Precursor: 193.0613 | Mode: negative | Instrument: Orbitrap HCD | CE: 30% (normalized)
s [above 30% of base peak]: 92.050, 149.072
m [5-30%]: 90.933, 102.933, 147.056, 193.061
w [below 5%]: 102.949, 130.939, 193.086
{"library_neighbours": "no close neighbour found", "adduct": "[M-H]-", "formula": "C9H10N2O3", "fragments": "149.072 C8H9N2O-, 147.056 C8H7N2O-, 92.050 C6H6N-", "neutral_losses": "CO2 (carbon dioxide) to 149.072, CH2O2 (formic acid (or H2O + CO)) to 147.056", "class": "Benzene and substituted derivatives / Benzoic acids and derivatives", "np_class": "Amino acids and Peptides > Small peptides > Aminoacids", "smiles": "Nc1ccc(C(=O)NCC(=O)O)cc1", "name": "4-Aminohippuric acid"}
